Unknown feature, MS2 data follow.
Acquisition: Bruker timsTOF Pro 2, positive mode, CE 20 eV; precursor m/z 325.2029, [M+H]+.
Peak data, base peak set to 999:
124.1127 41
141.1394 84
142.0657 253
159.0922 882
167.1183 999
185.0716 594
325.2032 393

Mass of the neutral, [M+H]+ basis: 325.2029 - 1.0073 = 324.1956 Da
Q: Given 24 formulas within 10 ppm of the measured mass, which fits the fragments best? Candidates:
C16H25FN4O2 -1.6 ppm, 70%
C19H24N4O +1.9 ppm, 100%
C9H22F2N10O +3.1 ppm, 100%
C17H29N2O2P -3.2 ppm, 70%
Result: C19H24N4O (+1.9 ppm, RDBE 10). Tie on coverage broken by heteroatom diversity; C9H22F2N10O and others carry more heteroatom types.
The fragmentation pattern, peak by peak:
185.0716 C11H9N2O+, loss of C8H16N2
167.1183 C9H15N2O+, loss of C10H10N2
159.0922 C10H11N2+, loss of C9H14N2O
142.0657 C10H8N+, loss of C9H17N3O
141.1394 C8H17N2+, loss of C11H8N2O
124.1127 C8H14N+, loss of C11H11N3O
Portions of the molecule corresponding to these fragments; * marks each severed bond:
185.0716 *C(=O)NCc1cccc2cccnc12
167.1183 *C(=O)NC1CCN(C2CC2)CC1
159.0922 *NCc1cccc2cccnc12
142.0657 *Cc1cccc2cccnc12
Our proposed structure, O=C(NCc1cccc2cccnc12)NC1CCN(C2CC2)CC1, matches the formula C19H24N4O.
